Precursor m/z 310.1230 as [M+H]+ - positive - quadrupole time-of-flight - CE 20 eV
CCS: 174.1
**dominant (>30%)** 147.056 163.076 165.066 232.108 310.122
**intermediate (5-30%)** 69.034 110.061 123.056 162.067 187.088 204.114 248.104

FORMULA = C14H19N3O3S
GROUPS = benzene ring
SMILES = CC(C)c1nc(COc2cccc(N=S(C)(C)=O)c2)no1
NAME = dimethyl[(3-{[5-(propan-2-yl)-1,2,4-oxadiazol-3-yl]methoxy}phenyl)imino]-lambda6-sulfanone
